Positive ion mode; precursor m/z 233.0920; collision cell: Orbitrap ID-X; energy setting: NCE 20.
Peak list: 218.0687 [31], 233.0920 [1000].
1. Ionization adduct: [M+H]+
2. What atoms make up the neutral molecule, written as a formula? C12H12N2O3
3. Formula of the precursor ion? C12H13N2O3+
4. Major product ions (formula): 218.0687 C11H10N2O3+
5. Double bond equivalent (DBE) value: 8
6. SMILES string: COc1ccc(C(=O)O)cc1-c1ccnn1C
7. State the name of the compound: 4-methoxy-3-(1-methyl-1H-pyrazol-5-yl)benzoic acid
